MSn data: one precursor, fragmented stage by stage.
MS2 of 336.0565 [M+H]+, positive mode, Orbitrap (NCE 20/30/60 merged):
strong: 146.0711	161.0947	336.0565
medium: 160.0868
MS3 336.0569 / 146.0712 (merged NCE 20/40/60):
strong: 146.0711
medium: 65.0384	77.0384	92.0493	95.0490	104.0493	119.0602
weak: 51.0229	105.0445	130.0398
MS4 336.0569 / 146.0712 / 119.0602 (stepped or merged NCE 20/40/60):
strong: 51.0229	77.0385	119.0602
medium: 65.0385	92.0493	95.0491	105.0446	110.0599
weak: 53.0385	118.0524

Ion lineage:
C15H15ClN3O2S+, minus C7H7ClO2S gives C8H8N3+, minus CHN gives C7H7N2+
Provide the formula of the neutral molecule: C15H14ClN3O2S. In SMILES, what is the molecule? c1cc(Cl)ccc1S(=O)(=O)Nc1nc2cc(C)c(C)cc2[nH]1.
